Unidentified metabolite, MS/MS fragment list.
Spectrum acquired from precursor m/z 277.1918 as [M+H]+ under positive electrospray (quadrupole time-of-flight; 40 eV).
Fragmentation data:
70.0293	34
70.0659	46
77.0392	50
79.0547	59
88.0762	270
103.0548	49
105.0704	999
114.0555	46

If [M+H]+ is correct, the neutral compound is 277.1918 - 1.0073 = 276.1845 Da.
10 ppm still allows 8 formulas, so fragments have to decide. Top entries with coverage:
C9H24N8S +0.2 ppm, 26%
C13H25FN2O3 -1.4 ppm, 25%
C16H24N2O2 +2.7 ppm, 100%
C9H21FN8O +8.3 ppm, 29%
Of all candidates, C16H24N2O2 explains the product ions best (+2.7 ppm, RDBE 6).
Can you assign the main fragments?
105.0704 C8H9+, loss of C8H16N2O2
103.0548 C8H7+, loss of C8H18N2O2
88.0762 C4H10NO+, loss of C12H15NO
79.0547 C6H7+, loss of C10H18N2O2
77.0392 C6H5+, loss of C10H20N2O2; phenyl
The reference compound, CCC(Cc1ccc(C)cc1)NC(=O)N1CCOCC1, has the formula C16H24N2O2.
